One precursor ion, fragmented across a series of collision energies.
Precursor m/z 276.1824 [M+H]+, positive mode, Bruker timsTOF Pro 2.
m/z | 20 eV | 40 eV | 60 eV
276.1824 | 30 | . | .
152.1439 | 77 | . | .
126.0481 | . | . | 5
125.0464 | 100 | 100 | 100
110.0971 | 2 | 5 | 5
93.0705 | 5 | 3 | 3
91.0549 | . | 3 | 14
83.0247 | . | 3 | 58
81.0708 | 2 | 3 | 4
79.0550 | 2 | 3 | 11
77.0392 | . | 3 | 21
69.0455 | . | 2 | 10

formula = C14H21N5O
smiles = Cn1nncc1NC(=O)N1CC(C2CC2)CC1C1CC1
name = rac-(2R,4S)-2,4-dicyclopropyl-N-(1-methyl-1H-1,2,3-triazol-5-yl)pyrrolidine-1-carboxamide
